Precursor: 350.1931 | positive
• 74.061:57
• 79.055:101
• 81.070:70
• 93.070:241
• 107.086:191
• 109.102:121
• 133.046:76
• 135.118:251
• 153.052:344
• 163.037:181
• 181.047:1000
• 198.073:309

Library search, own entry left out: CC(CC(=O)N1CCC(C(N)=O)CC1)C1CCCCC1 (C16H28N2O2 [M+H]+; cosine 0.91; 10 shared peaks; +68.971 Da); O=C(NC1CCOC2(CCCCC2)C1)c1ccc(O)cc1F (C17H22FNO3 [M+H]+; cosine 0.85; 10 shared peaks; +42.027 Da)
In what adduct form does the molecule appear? [M+H]+
Give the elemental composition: C20H25F2NO2
Which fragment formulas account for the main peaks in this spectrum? 198.073 C10H10F2NO+, 181.047 C10H7F2O+, 153.052 C9H7F2+
Deduced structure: O=C(NC1CCOC2(CCCCC2)C1)C1CC1c1ccc(F)cc1F
What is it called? 2-(2,4-difluorophenyl)-N-{1-oxaspiro[5.5]undecan-4-yl}cyclopropane-1-carboxamide
MS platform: Bruker timsTOF Pro 2
Energy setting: 40 eV
Collision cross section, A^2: 184.2
